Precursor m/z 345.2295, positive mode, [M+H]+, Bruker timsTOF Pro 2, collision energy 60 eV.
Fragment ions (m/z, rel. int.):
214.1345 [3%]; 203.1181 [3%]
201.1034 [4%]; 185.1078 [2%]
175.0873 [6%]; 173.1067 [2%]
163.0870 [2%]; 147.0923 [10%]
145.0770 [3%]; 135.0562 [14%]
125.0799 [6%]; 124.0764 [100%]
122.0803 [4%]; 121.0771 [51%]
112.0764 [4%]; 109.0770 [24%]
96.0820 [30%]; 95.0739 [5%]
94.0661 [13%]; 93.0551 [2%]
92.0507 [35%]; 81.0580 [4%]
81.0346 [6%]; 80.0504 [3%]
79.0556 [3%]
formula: C19H28N4O2
smiles: Cc1cccc(NC(=O)C2CCCN(CC(=O)NC(C)C3CC3)C2)n1
